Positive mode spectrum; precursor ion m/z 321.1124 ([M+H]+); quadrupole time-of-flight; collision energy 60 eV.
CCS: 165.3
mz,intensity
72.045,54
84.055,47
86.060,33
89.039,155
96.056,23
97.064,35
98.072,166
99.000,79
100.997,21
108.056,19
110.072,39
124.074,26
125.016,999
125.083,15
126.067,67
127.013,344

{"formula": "C15H17ClN4O2", "smiles": "Cc1n[nH]c(C2CN(C(=O)Cc3ccccc3Cl)CCO2)n1"}
